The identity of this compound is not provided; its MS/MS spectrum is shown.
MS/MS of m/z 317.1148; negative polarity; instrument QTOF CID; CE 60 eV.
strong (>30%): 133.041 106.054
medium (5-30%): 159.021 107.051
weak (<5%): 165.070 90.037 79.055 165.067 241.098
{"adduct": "[M-H]-", "neutral_mass": "318.1216", "precursor_ion": "C16H17N2O5-", "fragments": "159.021 C8H3N2O2-, 133.041 C7H5N2O-, 107.051 C7H7O-, 106.054 C6H6N2-", "formula": "C16H18N2O5", "groups": "carboxylic acid, amide, methoxy, carbamate, benzene ring", "smiles": "O(C)C(=O)Nc1cccc(NC(=O)C2CC=CCC2C(=O)O)c1"}
